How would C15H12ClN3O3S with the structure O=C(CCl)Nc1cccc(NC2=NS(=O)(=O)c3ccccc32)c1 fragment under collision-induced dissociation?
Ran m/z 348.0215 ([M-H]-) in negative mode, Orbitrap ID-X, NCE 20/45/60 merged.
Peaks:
(41.998 7)(CNO-)  (61.970 4)(NOS-)  (102.035 4)(C7H4N-)  (142.041 4)(C8H4N3-)  (172.051 5)(C9H6N3O-)  (218.072 3)(C14H8N3-)  (248.082 6)(C15H10N3O-)  (276.023 7)(C15H6N3OS-)  (282.033 13)(C14H8N3O2S-)  (284.049 5)(C14H10N3O2S-)  (312.044 13)(C15H10N3O3S-)  (348.020 100)(C15H11ClN3O3S-)
